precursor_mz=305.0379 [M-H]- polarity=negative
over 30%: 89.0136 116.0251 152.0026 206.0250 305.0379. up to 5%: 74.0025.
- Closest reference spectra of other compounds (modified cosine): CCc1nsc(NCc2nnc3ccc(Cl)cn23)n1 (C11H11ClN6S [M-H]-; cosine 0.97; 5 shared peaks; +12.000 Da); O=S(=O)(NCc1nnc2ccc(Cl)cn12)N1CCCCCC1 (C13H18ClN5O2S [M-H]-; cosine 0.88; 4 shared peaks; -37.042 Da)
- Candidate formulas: C12H11ClN6S (-0.9 ppm), C6H10ClF3N6O3 (-1.1 ppm), C10H15N2O5PS (+4.1 ppm), C12H13F3N2S2 (-6.7 ppm), C10H18ClF2O2PS (+9.8 ppm); 83 CHNOPSFCl formulas within 10 ppm
- Neutral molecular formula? C12H11ClN6S
- Note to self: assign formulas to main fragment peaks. 152.0026 C6H3ClN3-, 116.0251 C6H2N3-
- Structure, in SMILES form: Clc1ccc2nnc(CNc3nc(C4CC4)ns3)n2c1
- Instrument: Bruker timsTOF Pro 2
- Collision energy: stepped 20/40/60 eV
- CCS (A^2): 266.3
